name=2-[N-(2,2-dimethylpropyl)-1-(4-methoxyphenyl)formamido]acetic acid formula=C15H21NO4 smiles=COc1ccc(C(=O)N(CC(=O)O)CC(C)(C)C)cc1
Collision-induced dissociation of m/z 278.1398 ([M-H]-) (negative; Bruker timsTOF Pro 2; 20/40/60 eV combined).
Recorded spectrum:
++ 5-30%: 92.0260 146.0244 161.0480 216.1397 217.1105 | +++ 30-100%: 107.0495 148.0403 190.1235 219.1263 232.1341 234.1496 278.1401
